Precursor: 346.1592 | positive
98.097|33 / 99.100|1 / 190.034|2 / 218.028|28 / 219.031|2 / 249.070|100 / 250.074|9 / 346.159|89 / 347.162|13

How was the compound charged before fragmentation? [M+H]+. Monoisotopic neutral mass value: 345.1511. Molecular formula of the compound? C18H23N3O2S. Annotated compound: 2-(4-methoxyphenyl)-N-methyl-N-(3-methylpiperidin-4-yl)-1,3-thiazole-5-carboxamide. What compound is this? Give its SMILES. COc1ccc(-c2ncc(C(=O)N(C)C3CCNCC3C)s2)cc1. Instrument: Bruker timsTOF Pro 2. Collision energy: 20 eV. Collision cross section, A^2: 190.4.
